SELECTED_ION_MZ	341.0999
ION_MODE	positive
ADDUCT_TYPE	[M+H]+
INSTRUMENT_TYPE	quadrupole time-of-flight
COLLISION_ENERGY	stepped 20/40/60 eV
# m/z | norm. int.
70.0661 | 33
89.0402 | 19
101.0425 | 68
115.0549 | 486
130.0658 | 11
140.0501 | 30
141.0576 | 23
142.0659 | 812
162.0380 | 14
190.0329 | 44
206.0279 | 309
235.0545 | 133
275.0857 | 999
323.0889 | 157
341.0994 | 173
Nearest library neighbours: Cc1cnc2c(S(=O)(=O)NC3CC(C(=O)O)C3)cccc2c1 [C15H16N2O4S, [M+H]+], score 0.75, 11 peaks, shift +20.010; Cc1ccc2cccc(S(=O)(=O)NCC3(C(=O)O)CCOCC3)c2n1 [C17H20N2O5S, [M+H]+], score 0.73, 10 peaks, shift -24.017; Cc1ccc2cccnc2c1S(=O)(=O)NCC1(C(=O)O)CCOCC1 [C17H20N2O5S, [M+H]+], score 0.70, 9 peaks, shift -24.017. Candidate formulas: C12H19ClF2N4OS (-2.9 ppm), C15H20N2O3S2 (+3.2 ppm), C10H20F3O7P (+8.1 ppm), C9H17ClN6O6 (+8.3 ppm); 92 CHNOPSFCl formulas within 10 ppm. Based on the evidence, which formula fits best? C15H20N2O3S2. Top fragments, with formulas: 323.0889 C15H19N2O2S2+; 275.0857 C14H15N2O2S+; 235.0545 C11H11N2O2S+; 206.0279 C10H8NO2S+; 142.0659 C10H8N+. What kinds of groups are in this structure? alcohol; sulfonamide; thioether; benzene ring; pyridine. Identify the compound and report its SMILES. CSCC(C)(O)CNS(=O)(=O)c1cccc2cc(C)cnc12.
